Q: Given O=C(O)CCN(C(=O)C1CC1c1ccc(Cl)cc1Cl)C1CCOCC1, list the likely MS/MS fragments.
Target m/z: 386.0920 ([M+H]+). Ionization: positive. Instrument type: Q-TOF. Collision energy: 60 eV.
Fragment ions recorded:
strong (>30%): 178.0192
medium (5-30%): 115.0551 [C9H7+] 143.0499 [C10H7O+] 149.0163 [C9H6Cl+] 150.0238 [C9H7Cl+]
weak (<5%): 158.9767 [C7H5Cl2+] 177.0113 [C10H6ClO+]
CCS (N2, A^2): 187.0
